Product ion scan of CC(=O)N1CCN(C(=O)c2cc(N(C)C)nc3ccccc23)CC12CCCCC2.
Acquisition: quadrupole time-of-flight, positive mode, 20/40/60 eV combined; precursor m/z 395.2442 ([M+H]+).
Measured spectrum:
[95.086,4.5] C7H11+; [130.066,12.6] C9H8N+; [144.081,16.7]; [170.084,4.5] C11H10N2+; [171.092,41.3] C11H11N2+; [199.087,39.4] C12H11N2O+; [301.166,13.8] C16H21N4O2+; [395.245,100.0] C23H31N4O2+
